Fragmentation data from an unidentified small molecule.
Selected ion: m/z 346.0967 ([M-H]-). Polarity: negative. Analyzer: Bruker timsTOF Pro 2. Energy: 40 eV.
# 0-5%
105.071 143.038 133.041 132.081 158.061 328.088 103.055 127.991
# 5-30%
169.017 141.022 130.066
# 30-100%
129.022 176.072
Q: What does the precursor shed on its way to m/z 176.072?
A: C7H7ClN2O
Q: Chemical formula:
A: C17H18ClN3O3
Q: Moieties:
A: carboxylic acid; amide; benzene ring; pyrazole; aryl chloride
Q: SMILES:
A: c12ccccc1CC(C(=O)O)N(C(=O)Cn1nc(C)c(Cl)c1C)C2
